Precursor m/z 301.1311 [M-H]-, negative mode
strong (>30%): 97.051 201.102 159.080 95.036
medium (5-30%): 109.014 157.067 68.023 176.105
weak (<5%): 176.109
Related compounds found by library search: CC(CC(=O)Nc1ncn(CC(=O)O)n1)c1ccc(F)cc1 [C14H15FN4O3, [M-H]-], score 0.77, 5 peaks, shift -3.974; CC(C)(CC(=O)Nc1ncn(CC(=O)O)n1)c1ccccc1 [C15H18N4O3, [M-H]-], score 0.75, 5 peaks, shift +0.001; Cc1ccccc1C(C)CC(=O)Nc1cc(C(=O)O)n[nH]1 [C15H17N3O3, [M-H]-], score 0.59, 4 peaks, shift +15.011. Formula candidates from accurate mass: C15H18N4O3 (+1.6 ppm), C9H20F2N4O5 (-6.0 ppm), C14H22O7 (+6.0 ppm), C15H21ClF2N2 (+7.4 ppm), C9H23ClN4O5 (+8.9 ppm); 33 CHNOPSFCl formulas within 10 ppm. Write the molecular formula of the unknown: C15H18N4O3. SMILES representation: Cc1ccc(CCC(=O)Nc2ncn(CC(=O)O)n2)c(C)c1. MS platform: Bruker timsTOF Pro 2. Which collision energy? 60 eV. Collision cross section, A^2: 174.2.
